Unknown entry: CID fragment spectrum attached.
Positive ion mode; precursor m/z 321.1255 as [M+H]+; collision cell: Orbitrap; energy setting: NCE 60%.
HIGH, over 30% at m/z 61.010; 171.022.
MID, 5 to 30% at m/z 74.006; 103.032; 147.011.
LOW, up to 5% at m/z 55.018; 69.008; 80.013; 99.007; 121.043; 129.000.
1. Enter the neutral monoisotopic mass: 320.1195
2. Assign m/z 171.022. C6H7N2O2S+
3. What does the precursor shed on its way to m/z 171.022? C10H14O
4. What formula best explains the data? C16H20N2O3S
5. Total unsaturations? 8
6. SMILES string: CCCOc1ccc(Cc2c(O)nc(SC)[nH]c2=O)cc1C
